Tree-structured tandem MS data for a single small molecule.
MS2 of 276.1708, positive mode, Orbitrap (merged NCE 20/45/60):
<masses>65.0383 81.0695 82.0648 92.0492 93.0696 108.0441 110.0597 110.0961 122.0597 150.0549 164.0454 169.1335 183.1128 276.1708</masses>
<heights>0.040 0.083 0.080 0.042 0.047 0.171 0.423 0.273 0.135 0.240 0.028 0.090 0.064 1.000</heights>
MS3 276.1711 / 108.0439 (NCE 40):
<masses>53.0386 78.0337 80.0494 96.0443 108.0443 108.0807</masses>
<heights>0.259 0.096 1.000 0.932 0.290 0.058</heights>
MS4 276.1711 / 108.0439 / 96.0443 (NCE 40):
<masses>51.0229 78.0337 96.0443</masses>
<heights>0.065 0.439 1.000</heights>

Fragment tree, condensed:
C15H22N3O2+, minus C9H16N2O gives C6H6NO+, minus C gives C5H6NO+
How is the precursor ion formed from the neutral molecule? [M+H]+. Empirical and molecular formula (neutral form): C15H21N3O2. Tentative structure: O=C(COCc1ccccn1)NC12CCCC1NCC2. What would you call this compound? N-{octahydrocyclopenta[b]pyrrol-3a-yl}-2-[(pyridin-2-yl)methoxy]acetamide.
